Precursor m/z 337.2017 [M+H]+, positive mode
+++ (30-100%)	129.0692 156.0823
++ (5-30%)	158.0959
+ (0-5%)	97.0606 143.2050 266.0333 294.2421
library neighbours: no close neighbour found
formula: C20H24N4O
precursor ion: C20H25N4O+
fragments: 158.0959 C11H12N+
name: 2,6-dimethyl-N-[2-methyl-3-(2-methyl-1H-imidazol-1-yl)propyl]quinoline-3-carboxamide
smiles: Cc1ccc2nc(C)c(C(=O)NCC(C)Cn3ccnc3C)cc2c1
instrument: Bruker timsTOF Pro 2
collision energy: 60 eV
ccs: 190.6
